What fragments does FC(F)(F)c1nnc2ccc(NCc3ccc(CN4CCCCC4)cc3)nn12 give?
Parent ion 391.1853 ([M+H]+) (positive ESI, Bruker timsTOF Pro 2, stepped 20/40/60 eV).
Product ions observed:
(77.039,3); (84.081,4); (91.055,26); (93.070,3); (103.055,6); (104.062,8); (118.066,10); (119.073,5); (182.083,2); (214.034,9); (228.050,2); (266.081,3); (286.090,32); (306.097,63); (391.186,100)
Ion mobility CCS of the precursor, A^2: 184.2
